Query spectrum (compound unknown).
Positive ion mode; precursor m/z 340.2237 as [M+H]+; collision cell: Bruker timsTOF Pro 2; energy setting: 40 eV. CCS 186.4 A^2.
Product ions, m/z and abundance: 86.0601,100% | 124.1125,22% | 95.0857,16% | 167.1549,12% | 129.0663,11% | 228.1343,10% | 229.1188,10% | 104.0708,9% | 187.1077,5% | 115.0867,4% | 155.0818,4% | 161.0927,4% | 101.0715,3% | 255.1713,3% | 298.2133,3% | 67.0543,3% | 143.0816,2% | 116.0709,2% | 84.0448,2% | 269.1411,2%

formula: C17H29N3O4
smiles: COC(=O)CCNC(=O)CN1CCN(C(C)=O)C2(CCCCC2)C1
name: methyl 3-(2-{1-acetyl-1,4-diazaspiro[5.5]undecan-4-yl}acetamido)propanoate
